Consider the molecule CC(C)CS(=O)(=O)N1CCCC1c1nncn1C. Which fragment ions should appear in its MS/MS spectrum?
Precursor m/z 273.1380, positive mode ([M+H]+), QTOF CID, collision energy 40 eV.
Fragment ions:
(190.0898; 8) [C8H16NO2S+],
(136.0877; 5) [C7H10N3+],
(124.0874; 3) [C6H10N3+],
(110.0723; 4) [C5H8N3+],
(84.0563; 61) [C3H6N3+],
(70.0659; 100) [C4H8N+],
(68.0507; 3) [C4H6N+]
Collision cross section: 160.7
